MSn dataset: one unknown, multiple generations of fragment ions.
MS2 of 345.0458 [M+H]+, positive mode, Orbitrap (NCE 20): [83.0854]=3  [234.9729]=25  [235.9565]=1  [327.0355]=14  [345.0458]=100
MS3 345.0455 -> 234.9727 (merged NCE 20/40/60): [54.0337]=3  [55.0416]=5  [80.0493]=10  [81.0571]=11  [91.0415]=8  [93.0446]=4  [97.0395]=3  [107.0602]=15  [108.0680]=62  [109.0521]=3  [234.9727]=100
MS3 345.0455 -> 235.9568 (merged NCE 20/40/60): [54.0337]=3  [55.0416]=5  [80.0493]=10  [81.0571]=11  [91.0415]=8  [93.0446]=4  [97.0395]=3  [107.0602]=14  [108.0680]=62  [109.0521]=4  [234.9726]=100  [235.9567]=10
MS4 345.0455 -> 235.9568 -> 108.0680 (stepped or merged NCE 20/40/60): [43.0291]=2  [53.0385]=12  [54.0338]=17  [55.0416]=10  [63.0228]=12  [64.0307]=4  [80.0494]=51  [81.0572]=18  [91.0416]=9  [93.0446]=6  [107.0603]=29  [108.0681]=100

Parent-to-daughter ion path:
C13H18IN2O+ -(C7H10O)-> C6H8IN2+
Determine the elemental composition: C13H17IN2O
Annotation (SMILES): Cc1nc(NC(=O)C2CCCCC2)ccc1I
